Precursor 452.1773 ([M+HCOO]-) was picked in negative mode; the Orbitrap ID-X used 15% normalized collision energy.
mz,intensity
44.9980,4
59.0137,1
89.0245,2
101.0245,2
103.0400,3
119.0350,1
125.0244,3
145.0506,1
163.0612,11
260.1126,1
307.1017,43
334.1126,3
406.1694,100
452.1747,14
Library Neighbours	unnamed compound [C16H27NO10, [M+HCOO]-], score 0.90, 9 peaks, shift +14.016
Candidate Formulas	C17H29NO10 (-0.1 ppm), C21H30ClN3OS (-1.8 ppm), C14H21F4N9O (-3.5 ppm), C11H25ClF3N9O2 (+4.7 ppm); 50 CHNOPSFCl formulas within 5 ppm
Formula	C17H29NO10
Class	Carbohydrates and carbohydrate conjugates
Smiles	OC1C(COC2OC(C)C(O)C(O)C2O)OC(OC(C#N)C(C)C)C(O)C1O
